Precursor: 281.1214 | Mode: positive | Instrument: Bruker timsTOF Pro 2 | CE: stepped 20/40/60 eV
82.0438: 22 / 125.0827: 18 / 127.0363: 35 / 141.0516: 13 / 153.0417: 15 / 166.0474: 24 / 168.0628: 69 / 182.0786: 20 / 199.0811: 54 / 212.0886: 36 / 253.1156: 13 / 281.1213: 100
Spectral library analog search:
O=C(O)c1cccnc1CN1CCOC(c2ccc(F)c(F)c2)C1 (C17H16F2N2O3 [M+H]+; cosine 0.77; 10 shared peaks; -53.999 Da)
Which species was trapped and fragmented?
[M+H]+
Exact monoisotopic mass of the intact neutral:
280.1136
Which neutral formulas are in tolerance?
C15H18ClFN2 (-0.5 ppm), C13H14F2N4O (+2.0 ppm), C16H13FN4 (+6.1 ppm), C7H16F4N4O3 (-6.2 ppm), C12H18F2O5 (+6.8 ppm); 21 CHNOPSFCl formulas within 10 ppm
Which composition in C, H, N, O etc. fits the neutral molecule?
C13H14F2N4O
Proposed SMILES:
Fc1ccc(C2CN(Cc3c[nH]nn3)CCO2)c(F)c1
Assigned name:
2-(2,4-difluorophenyl)-4-[(1H-1,2,3-triazol-4-yl)methyl]morpholine
